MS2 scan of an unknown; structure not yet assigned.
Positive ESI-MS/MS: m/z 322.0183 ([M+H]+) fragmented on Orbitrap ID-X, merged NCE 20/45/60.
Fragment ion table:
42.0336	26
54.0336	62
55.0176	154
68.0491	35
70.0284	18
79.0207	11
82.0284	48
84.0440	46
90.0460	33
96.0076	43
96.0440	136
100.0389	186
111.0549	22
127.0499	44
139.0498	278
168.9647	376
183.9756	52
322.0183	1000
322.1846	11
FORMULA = C13H12BrN3O2
SMILES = COc1ncc(C(=O)NCc2cccc(Br)c2)cn1
NAME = N-[(3-BROMOPHENYL)METHYL]-2-METHOXYPYRIMIDINE-5-CARBOXAMIDE
